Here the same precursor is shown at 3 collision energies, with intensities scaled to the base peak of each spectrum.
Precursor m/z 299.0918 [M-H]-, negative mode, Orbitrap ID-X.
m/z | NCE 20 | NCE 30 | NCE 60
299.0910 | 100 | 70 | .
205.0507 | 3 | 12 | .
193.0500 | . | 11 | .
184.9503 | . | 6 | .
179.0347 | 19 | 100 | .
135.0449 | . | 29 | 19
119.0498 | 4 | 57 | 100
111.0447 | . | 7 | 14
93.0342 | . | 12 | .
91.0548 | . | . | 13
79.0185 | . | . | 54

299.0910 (C17H15O5-) dominates at low energy and 119.0498 (C8H7O-) at high energy.
Q: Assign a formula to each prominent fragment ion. 205.0507 C11H9O4-; 193.0500 C10H9O4-; 179.0347 C9H7O4-; 135.0449 C8H7O2-; 119.0498 C8H7O-; 111.0447 C6H7O2-; 93.0342 C6H5O-; 91.0548 C7H7-. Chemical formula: C17H16O5. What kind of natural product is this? Shikimates and Phenylpropanoids; Flavonoids. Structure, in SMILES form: Cc1c(O)c(C)c2c(c1O)C(=O)CC(c1ccc(O)cc1)O2. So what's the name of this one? Farrerol. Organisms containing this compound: Rhododendron dauricum, Rhododendron farrerae, Bauhinia glauca, among others.
